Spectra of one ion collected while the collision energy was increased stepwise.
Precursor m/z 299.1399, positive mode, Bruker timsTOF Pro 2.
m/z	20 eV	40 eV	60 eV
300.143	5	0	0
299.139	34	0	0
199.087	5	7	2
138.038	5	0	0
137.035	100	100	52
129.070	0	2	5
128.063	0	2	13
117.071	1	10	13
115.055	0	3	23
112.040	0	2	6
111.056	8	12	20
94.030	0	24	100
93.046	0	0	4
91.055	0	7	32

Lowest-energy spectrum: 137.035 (C6H5N2O2+) on top. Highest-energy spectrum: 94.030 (C5H4NO+) on top.
ADDUCT: [M+H]+
FORMULA: C17H18N2O3
SMILES: O=C(Nc1ncccc1O)C1CCCOC1c1ccccc1
NAME: N-(3-hydroxypyridin-2-yl)-2-phenyloxane-3-carboxamide
